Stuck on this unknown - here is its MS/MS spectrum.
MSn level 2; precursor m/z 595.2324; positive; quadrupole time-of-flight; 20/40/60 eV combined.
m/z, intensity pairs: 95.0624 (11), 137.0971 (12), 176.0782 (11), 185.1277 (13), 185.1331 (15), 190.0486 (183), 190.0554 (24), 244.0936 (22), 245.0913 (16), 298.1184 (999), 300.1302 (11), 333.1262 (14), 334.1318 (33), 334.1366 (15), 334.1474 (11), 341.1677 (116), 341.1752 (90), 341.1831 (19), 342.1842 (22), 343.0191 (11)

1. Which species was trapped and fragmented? [2M+H]+
2. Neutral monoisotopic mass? 297.1113
3. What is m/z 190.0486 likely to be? C10H8NO3+
4. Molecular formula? C16H15N3O3
5. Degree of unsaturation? 11
6. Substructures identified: amide, carbamate, benzene ring, pyridine
7. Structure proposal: O=C(NCc1cccnc1)c1ccc(N2CCOC2=O)cc1
